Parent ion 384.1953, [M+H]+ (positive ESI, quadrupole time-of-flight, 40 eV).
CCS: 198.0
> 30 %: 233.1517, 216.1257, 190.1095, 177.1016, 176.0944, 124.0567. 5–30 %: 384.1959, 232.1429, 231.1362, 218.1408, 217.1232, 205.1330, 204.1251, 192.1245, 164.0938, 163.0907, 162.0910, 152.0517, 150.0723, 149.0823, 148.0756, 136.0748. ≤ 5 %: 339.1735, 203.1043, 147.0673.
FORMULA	C19H22FN7O
SMILES	Cc1nc(N2CCN(C(C(N)=O)c3ccc(F)cc3)CC2)c2cnn(C)c2n1
NAME	2-(4-{1,6-dimethyl-1H-pyrazolo[3,4-d]pyrimidin-4-yl}piperazin-1-yl)-2-(4-fluorophenyl)acetamide
